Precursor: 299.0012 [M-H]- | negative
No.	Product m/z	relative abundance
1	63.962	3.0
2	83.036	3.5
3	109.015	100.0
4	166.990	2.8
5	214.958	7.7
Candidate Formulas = C10H9ClN4O3S (+0.3 ppm), C9H6F5N2O2P (-0.8 ppm), C9H11Cl2FN2O4 (+1.6 ppm); 35 CHNOPSFCl formulas within 5 ppm
Formula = C10H9ClN4O3S
Fragments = 214.958 C8H4ClO3S-, 109.015 C3HN4O-, 83.036 C2H3N4-
Smiles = O=C(CS(=O)(=O)c1ccc(Cl)cc1)Nc1ncn[nH]1
Instrument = Orbitrap ID-X
Collision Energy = NCE 60
